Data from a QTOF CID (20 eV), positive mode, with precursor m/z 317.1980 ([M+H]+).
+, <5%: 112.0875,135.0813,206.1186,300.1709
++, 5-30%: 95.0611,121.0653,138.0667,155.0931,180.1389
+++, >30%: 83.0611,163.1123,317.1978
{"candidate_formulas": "C10H24N10S (+0.4 ppm), C14H25FN4O3 (-1.1 ppm), C17H24N4O2 (+2.5 ppm); 18 CHNOPSFCl formulas within 10 ppm", "formula": "C17H24N4O2", "precursor_ion": "C17H25N4O2+", "neutral_losses": "H3N (ammonia) to 300.1709", "smiles": "COc1cccc(C(C)(C)CNC(=O)NCc2ccnn2C)c1", "name": "1-[2-(3-methoxyphenyl)-2-methylpropyl]-3-[(1-methyl-1H-pyrazol-5-yl)methyl]urea"}
